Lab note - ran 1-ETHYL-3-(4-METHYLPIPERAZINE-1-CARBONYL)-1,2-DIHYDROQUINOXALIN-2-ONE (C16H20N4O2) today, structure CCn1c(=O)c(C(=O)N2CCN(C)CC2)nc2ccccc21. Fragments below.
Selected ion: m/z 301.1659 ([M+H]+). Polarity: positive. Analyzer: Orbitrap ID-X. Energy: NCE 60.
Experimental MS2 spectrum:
mid-size peaks: 85.0758 [C4H9N2+]	90.0337	99.0915 [C5H11N2+]	117.0446 [C7H5N2+]	147.0552 [C8H7N2O+]	172.0506 [C9H6N3O+]	175.0867 [C10H11N2O+]	191.0815	230.0926 [C12H12N3O2+] | big peaks: 145.0395 [C8H5N2O+]	145.0759 [C9H9N2+]	173.0711 [C10H9N2O+]
